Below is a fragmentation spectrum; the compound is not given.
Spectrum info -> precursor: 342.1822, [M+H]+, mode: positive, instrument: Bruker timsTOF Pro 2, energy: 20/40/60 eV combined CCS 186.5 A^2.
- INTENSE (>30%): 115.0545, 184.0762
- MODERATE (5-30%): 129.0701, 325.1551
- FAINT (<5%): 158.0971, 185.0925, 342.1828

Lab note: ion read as [M+H]+, so M = 342.1822 - 1.0073 = 341.1749 Da.
With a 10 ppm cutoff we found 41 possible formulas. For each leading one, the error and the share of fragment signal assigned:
C19H23N3O3 +2.9 ppm, 100%
C24H23NO -8.9 ppm, 87%
C16H25ClFN5 -9.8 ppm, 87%
Note: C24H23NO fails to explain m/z 185.0925, but C19H23N3O3 accounts for it as C8H13N2O3+.
Fragment-based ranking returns C19H23N3O3; error = +2.9 ppm, RDBE = 10.
Main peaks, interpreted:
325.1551 C19H21N2O3+, loss of ammonia (H3N)
184.0762 C12H10NO+, loss of C7H14N2O2
158.0971 C11H12N+, loss of C8H12N2O3
For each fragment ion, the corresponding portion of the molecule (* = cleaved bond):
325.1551 *C(=O)C1(CNC(=O)c2ccc(-c3ccccc3)n2C)CCOCC1
184.0762 *C(=O)c1ccc(-c2ccccc2)n1C
158.0971 *c1ccc(-c2ccccc2)n1C
Record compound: N-[(4-carbamoyloxan-4-yl)methyl]-1-methyl-5-phenyl-1H-pyrrole-2-carboxamide [C19H23N3O3] Cn1c(C(=O)NCC2(C(N)=O)CCOCC2)ccc1-c1ccccc1
